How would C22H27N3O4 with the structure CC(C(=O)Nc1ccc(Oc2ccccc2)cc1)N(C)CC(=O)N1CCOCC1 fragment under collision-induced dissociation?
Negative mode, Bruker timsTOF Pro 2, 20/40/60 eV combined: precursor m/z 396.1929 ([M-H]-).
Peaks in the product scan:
S [> 30 %]: m/z 107.0384 [C6H5NO-]; 184.0768 [C12H10NO-]; 396.1932 [C22H26N3O4-]
M [5–30 %]: m/z 161.0485 [C9H7NO2-]; 238.0874 [C15H12NO2-]; 281.1303 [C17H17N2O2-]; 309.1254 [C18H17N2O3-]
W [≤ 5 %]: m/z 240.1034 [C15H14NO2-]
CCS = 204.6
